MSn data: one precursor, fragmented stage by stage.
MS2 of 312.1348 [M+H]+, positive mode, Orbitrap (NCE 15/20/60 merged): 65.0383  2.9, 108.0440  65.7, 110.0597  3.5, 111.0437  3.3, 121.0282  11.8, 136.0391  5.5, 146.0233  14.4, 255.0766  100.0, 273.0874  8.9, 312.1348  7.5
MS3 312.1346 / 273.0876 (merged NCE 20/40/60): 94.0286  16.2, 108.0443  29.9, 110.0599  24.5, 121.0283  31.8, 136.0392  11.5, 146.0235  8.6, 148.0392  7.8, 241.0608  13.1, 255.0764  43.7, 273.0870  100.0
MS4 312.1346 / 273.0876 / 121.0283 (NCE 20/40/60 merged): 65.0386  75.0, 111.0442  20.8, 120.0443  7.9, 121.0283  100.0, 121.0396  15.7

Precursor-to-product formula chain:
C17H18N3O3+, minus H7O2 gives C17H11N3O+
FORMULA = C17H17N3O3
SMILES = Cn1c(C(=O)Nc2ccc(C(=O)NC3CC3)cc2)cccc1=O
NAME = N-[4-(cyclopropylcarbamoyl)phenyl]-1-methyl-6-oxo-1,6-dihydropyridine-2-carboxamide
